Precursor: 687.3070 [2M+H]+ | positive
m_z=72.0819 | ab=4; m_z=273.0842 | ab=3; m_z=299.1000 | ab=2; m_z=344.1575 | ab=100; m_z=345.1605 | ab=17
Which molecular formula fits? C19H19F2N3O
Precursor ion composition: C38H39F4N6O2+
Exercise: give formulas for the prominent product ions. 72.0819 C4H10N+
What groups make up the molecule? amide, tertiary amine, benzene ring, indole, aryl fluoride
Structure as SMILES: CN(C)CCn1ccc2cc(NC(=O)c3c(F)cccc3F)ccc21
Instrument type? Bruker timsTOF Pro 2
CE: 40 eV
Collision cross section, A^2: 251.2
